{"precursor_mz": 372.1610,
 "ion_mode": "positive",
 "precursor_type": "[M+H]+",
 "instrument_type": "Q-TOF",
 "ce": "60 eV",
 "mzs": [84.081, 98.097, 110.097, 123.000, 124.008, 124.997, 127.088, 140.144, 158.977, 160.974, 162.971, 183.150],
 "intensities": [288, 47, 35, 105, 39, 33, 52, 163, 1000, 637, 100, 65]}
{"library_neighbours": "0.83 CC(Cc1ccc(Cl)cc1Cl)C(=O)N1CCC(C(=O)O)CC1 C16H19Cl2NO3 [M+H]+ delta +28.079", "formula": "C18H27Cl2N3O", "fragments": "158.977 C7H5Cl2+; 140.144 C9H18N+; 84.081 C5H10N+", "smiles": "CC(C)CN1CCC(NC(=O)N(C)Cc2cccc(Cl)c2Cl)CC1"}
